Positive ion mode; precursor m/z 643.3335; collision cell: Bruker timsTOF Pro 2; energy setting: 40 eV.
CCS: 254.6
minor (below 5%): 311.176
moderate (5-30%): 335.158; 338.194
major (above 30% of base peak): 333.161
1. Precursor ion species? [2M+Na]+
2. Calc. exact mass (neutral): 310.1715
3. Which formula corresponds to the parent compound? C16H26N2O2S
4. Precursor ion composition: C32H52N4NaO4S2+
